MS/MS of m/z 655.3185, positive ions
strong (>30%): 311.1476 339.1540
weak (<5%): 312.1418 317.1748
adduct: [2M+Na]+
formula: C15H20N6O2
instrument: Bruker timsTOF Pro 2
collision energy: 20/40/60 eV combined
ccs: 247.5
